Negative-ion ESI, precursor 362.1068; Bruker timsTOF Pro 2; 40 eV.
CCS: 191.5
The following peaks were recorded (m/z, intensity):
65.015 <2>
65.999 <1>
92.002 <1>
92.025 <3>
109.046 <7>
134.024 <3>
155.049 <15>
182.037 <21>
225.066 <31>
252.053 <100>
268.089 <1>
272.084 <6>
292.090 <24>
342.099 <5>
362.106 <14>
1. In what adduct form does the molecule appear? [M-H]-
2. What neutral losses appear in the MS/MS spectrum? FH (hydrogen fluoride) to 342.099
3. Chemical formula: C19H14FN5O2
4. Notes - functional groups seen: amide, benzene ring, pyrazole, pyrimidine, aryl fluoride
5. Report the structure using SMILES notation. O=C(Cc1ccccc1F)Nc1ccc(-n2ncc3c(=O)[nH]cnc32)cc1
